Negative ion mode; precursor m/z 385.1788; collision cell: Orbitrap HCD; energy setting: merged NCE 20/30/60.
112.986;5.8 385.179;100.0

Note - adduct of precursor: [M+Cl]-. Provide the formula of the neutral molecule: C20H30O5. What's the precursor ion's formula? C20H30ClO5-.
